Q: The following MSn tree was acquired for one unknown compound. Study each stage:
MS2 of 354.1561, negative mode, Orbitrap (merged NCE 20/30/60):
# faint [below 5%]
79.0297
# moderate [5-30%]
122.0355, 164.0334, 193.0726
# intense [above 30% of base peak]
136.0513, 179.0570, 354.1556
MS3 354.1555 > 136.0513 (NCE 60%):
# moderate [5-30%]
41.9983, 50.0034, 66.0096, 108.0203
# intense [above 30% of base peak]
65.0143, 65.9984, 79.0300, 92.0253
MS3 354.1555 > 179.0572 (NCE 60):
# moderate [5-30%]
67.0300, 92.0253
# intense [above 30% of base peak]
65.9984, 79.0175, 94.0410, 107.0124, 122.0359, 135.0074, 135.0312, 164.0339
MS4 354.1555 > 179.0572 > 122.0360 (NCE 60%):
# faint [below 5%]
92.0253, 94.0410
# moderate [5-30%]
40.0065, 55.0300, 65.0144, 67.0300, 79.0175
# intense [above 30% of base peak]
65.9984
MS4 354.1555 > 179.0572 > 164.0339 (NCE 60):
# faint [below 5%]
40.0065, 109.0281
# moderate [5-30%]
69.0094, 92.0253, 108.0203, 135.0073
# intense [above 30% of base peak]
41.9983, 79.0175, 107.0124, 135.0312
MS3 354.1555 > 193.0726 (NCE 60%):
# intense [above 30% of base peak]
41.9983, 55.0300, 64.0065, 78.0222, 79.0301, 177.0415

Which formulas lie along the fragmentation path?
C18H20N5O3- -(C11H13NO)-> C7H7N4O2- -(C2H3NO)-> C5H4N3O-
C18H20N5O3- -(C11H13NO)-> C7H7N4O2- -(CH3)-> C6H4N4O2-
C18H20N5O3- -(C10H11NO)-> C8H9N4O2-
ADDUCT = [M-H]-
FORMULA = C18H21N5O3
SMILES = CC(C)c1ccc(NC(=O)Cn2cnc3c2c(=O)n(C)c(=O)n3C)cc1
